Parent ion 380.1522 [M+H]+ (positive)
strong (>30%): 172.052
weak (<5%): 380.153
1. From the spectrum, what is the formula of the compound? C20H18FN5O2
2. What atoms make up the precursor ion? C20H19FN5O2+
3. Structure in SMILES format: CN(C(=O)c1cccnc1-n1cccn1)C1CCN(c2ccccc2F)C1=O
4. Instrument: Bruker timsTOF Pro 2
5. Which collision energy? 20 eV
6. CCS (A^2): 183.6
